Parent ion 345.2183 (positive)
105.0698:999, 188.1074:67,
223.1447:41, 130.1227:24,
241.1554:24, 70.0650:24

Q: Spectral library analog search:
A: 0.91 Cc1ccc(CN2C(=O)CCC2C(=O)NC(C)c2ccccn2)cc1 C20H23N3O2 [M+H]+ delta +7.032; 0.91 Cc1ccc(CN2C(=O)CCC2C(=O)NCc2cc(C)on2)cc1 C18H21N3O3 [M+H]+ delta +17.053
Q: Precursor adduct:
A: [M+H]+
Q: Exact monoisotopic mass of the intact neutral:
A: 344.2100
Q: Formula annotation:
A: C20H28N2O3
Q: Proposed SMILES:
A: Cc1ccc(CN2C(=O)CCC2C(=O)N2CCCC2CC(C)O)cc1
Q: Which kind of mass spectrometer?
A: Orbitrap ID-X
Q: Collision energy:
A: NCE 30
